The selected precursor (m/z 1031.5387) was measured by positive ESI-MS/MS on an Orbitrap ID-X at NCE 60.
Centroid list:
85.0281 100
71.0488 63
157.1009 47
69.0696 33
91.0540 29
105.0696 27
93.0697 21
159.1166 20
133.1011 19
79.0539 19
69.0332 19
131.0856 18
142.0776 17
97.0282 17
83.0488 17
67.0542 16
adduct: [M+H-H2O]+
neutral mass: 1048.5454
precursor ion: C51H83O21+
fragments: 85.0281 C4H5O2+; 71.0488 C4H7O+; 69.0696 C5H9+
diagnostic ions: 69.0696 = prenyl cation
formula: C51H84O22
rdbe: 10
class: Steroidal glycosides
np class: Terpenoids; Steroids
groups: alcohol; glycoside; steroid-type tetracycle
smiles: CC(CCC1(O)OC2CC3C4CC=C5CC(OC6OC(CO)C(OC7OC(C)C(O)C(O)C7O)C(O)C6OC6OC(C)C(O)C(O)C6O)CCC5(C)C4CCC3(C)C2C1C)COC1OC(CO)C(O)C(O)C1O
